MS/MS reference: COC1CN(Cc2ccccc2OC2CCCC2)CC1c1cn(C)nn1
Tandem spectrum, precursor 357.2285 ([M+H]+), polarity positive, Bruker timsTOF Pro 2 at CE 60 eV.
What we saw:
Strong (> 30 %) at m/z 77.039 [C6H5+] 107.049 [C7H7O+].
Medium (5–30 %) at m/z 79.054 [C6H7+].
Weak (≤ 5 %) at m/z 91.054 [C7H7+].
CCS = 185.5
